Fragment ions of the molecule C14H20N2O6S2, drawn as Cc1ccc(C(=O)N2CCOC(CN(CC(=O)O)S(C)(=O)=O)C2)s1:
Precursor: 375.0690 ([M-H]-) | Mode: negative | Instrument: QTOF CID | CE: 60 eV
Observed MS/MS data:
(63.964, 0.760) O2S-; (78.987, 1.000) CH3O2S-; (86.024, 0.026) C3H4NO2-; (93.997, 0.064) CH4NO2S-; (97.012, 0.505) C5H5S-; (108.014, 0.098) C2H6NO2S-
